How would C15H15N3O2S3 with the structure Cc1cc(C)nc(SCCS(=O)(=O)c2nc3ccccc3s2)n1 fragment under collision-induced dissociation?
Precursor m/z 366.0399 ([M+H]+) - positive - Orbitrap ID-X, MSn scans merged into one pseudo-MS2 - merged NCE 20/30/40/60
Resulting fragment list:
> 30 % at m/z 141.048 167.064 225.999.
5–30 % at m/z 42.034 67.029 82.065 108.081 123.014 125.071 134.006 151.009 181.973.
